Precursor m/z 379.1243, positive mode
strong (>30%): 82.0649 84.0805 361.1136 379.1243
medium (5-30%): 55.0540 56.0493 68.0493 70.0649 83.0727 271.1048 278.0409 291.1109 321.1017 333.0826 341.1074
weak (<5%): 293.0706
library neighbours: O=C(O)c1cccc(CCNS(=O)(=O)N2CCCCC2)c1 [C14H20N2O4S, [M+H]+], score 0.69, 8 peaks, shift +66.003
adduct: [M+H]+
candidate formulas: C17H16F6N2O (+0.9 ppm), C13H18N10S2 (+3.4 ppm), C15H21F2N2O5P (+3.7 ppm), C14H23ClF4N2OS (+3.8 ppm); 71 CHNOPSFCl formulas within 5 ppm
formula: C17H16F6N2O
fragments: 361.1136 C17H15F6N2+; 84.0805 C5H10N+; 83.0727 C5H9N+; 82.0649 C5H8N+; 68.0493 C4H6N+
smiles: OC(c1cc(C(F)(F)F)nc2c(C(F)(F)F)cccc12)C1CCCCN1
name: mefloquine
instrument: Orbitrap ID-X
collision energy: merged NCE 20/45/60
